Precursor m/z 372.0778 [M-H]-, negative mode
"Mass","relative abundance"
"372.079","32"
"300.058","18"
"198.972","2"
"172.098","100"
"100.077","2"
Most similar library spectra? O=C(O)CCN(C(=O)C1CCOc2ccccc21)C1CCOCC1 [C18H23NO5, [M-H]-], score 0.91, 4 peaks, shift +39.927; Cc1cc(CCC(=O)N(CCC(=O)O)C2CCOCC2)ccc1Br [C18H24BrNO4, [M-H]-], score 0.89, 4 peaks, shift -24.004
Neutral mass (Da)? 373.0848
Candidate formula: C17H21Cl2NO4
From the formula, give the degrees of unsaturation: 7
Detected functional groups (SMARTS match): carboxylic acid; amide; benzene ring; aryl chloride
Propose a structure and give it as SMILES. O=C(O)CCN(C(=O)CCc1cccc(Cl)c1Cl)C1CCOCC1
Instrument: Bruker timsTOF Pro 2
CE: stepped 20/40/60 eV
CCS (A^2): 188.6
